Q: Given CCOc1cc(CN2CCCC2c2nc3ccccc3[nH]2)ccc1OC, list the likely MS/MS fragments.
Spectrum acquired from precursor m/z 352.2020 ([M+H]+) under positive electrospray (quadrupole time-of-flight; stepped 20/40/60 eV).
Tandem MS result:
**TALL (above 30% of base peak)** 165.0917 [C10H13O2+],137.0604 [C8H9O2+]
**MEDIUM (5-30%)** 234.1496 [C14H20NO2+],122.0367,94.0414
**SHORT (below 5%)** 352.2017 [C21H26N3O2+]
